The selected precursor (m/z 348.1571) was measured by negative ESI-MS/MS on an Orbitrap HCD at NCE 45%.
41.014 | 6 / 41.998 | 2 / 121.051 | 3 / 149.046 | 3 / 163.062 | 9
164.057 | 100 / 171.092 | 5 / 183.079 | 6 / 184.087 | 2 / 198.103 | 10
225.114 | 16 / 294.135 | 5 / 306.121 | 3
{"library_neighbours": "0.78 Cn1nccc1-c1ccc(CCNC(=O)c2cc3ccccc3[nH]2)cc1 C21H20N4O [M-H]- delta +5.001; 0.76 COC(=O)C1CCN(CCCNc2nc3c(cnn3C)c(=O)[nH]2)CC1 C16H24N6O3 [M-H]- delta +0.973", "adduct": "[M-H]-", "formula": "C18H19N7O", "groups": "benzene ring, pyrazole, pyrimidine", "smiles": "Cc1ccc(C)c(-n2ncc(Nc3nc4c(cnn4C)c(=O)[nH]3)c2C)c1"}
